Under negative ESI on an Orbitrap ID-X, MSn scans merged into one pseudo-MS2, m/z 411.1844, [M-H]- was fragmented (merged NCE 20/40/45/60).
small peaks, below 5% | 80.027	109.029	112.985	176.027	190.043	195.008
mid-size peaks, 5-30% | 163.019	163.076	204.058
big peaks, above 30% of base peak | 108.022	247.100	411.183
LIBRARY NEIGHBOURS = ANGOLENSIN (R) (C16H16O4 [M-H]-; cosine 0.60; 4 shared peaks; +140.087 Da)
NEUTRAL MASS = 412.1918
FORMULA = C24H29ClN2O2
FRAGMENTS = 247.100 C14H16ClN2-, 204.058 C12H11ClN-, 163.076 C10H11O2-
SMILES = c1cccc(OCCNC(C)(C)Cc2c[nH]c3ccc(Cl)cc23)c1OCC1CC1
